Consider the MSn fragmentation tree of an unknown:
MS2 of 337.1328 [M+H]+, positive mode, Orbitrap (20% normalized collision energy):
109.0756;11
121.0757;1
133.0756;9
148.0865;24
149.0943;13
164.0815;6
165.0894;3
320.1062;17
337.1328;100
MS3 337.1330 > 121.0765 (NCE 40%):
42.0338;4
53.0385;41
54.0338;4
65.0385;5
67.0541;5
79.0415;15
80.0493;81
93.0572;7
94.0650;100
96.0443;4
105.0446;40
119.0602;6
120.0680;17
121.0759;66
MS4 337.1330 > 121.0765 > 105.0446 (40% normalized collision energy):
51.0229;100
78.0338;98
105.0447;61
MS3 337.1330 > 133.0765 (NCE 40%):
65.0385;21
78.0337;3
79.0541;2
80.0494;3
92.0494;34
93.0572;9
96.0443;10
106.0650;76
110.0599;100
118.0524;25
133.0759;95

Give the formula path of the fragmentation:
C15H21N4O3S+ -(C8H12N2O3S)-> C7H9N2+ -(CH4)-> C6H5N2+
C15H21N4O3S+ -(C7H12N2O3S)-> C8H9N2+
1. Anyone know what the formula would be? C15H20N4O3S
2. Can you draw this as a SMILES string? N1(S(=O)(=O)c2cccc(OC)c2)CC(N)C(c2cn(C)cn2)C1
